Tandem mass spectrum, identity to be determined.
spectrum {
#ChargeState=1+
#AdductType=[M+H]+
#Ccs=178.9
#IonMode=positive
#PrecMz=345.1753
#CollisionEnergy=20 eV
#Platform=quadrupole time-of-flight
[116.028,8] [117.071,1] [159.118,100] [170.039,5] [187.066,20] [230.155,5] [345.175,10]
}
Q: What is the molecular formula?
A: C18H24N4OS
Q: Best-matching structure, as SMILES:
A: O=C(CCSc1nnc(C)[nH]1)NC(C)c1ccc2c(c1)CCCC2
